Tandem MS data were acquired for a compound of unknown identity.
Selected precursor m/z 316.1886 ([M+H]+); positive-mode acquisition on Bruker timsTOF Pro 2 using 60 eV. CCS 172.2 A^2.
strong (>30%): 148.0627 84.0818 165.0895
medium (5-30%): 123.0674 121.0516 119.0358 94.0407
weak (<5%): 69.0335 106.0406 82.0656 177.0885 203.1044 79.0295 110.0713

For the [M+H]+ case the neutral comes to 316.1886 - 1.0073 = 315.1813 Da.
Searched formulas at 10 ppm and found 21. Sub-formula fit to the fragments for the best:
C17H24F3NO +1.0 ppm, 69%
C15H21N7O +1.8 ppm, 100%
C12H22FN7O2 -1.8 ppm, 98%
C13H26N5O2P -3.5 ppm, 97%
Fragment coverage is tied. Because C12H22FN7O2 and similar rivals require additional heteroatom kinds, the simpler C15H21N7O is chosen (+1.8 ppm; RDBE 9).
Formulas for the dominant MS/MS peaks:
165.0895 C6H9N6+, loss of C9H13NO
148.0627 C6H6N5+, loss of C9H16N2O
119.0358 C5H3N4+, loss of C10H19N3O
84.0818 C5H10N+, loss of C10H12N6O; tetrahydropyridinium (piperidine type)
69.0335 C4H5O+, loss of C11H17N7
Putative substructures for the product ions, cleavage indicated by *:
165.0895 *Nc1nc(N)c2cnn(C)c2n1
148.0627 *c1nc(N)c2cnn(C)c2n1
84.0818 *C1CCN(*)CC1
69.0335 *C(=O)C1CC1
Verdict: Cn1ncc2c(N)nc(NC3CCN(C(=O)C4CC4)CC3)nc21 (formula C15H21N7O).
